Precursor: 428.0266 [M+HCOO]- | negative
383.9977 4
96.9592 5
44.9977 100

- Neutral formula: C15H15BrFN3O3
- Candidate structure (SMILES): CCc1nnc(C2CC(O)CN2C(=O)c2cc(F)cc(Br)c2)o1
- Instrument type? Orbitrap ID-X
- Collision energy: NCE 15%
